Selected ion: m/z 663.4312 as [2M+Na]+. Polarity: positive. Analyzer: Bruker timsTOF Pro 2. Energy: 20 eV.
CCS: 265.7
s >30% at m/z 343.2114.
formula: C17H28N4O2
fragments: 343.2114 C17H28N4NaO2+
